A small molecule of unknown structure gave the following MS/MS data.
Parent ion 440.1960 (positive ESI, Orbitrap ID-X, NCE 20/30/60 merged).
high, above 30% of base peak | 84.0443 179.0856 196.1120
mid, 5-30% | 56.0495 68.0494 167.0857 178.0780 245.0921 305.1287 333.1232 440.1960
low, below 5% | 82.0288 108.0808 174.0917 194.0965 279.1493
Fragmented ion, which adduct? [M+H]+. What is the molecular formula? C27H25N3O3. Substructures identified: amide; imide; urea; benzene ring. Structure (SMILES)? Cc1cccc(N2C(=O)NC(CCC(=O)N3Cc4ccccc4-c4ccccc4C3)C2=O)c1.
